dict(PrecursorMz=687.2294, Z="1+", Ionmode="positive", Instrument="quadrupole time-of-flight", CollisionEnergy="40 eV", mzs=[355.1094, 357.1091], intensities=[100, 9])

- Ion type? [2M+Na]+
- What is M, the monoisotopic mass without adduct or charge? 332.1195
- What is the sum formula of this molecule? C17H20N2O3S
